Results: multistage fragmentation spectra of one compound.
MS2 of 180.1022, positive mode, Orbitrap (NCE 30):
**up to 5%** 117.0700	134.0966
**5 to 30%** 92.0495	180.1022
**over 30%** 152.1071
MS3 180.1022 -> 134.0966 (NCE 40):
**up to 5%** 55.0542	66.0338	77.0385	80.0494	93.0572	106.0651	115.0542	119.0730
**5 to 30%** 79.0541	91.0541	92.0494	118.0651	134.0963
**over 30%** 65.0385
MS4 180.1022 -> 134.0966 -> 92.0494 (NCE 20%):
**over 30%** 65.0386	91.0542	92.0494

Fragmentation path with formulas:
C10H14NO2+ -(CH2O2)-> C9H12N+ -(C3H6)-> C6H6N+
Question: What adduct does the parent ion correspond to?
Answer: [M+H]+
Question: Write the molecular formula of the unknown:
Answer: C10H13NO2
Question: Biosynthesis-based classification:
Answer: Alkaloids / Nicotinic acid alkaloids / Pyridine alkaloids
Question: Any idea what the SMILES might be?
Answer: CCCCc1ccc(C(=O)O)nc1
Question: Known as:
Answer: fusaric acid
Question: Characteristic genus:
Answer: Fusarium
